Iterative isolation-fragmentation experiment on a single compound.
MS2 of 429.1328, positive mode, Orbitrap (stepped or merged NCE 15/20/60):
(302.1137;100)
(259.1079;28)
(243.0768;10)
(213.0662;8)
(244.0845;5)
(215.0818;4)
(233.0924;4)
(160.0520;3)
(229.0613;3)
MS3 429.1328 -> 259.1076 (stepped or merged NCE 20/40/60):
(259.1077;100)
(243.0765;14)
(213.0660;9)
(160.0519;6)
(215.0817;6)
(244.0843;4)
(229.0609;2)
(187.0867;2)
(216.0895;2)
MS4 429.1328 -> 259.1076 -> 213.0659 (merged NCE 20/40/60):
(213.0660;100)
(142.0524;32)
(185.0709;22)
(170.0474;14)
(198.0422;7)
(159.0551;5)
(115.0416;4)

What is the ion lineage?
C21H22ClN4O4+ -(C7H7ClN2O)-> C14H15N2O3+ -(C2H6O)-> C12H9N2O2+
Adduct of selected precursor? [M+H]+. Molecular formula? C21H21ClN4O4. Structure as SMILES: COc1ccc(-c2ccc(=O)n(CCNC(=O)Nc3ccccc3Cl)n2)cc1OC.
